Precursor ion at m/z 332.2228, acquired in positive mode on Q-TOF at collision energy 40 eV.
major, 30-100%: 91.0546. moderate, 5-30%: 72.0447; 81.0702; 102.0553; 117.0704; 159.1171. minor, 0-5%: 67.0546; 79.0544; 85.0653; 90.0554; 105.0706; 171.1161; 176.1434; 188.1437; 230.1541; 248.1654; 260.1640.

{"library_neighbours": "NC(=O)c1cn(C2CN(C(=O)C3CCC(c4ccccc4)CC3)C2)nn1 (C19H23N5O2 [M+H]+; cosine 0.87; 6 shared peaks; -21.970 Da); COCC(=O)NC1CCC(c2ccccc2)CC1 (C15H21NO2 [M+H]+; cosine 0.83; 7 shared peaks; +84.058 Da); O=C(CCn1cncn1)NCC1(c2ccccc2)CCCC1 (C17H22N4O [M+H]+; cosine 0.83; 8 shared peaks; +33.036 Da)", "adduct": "[M+H]+", "formula": "C20H29NO3", "fragments": "159.1171 C12H15+; 117.0704 C9H9+; 102.0553 C4H8NO2+; 91.0546 C7H7+; 90.0554 C3H8NO2+; 81.0702 C6H9+; 72.0447 C3H6NO+; 67.0546 C5H7+", "diagnostic_ions": "91.0546 = benzyl/tropylium", "rdbe": "7", "smiles": "O=C(CCOC1CCOCC1)NC1CCCCC1c1ccccc1"}
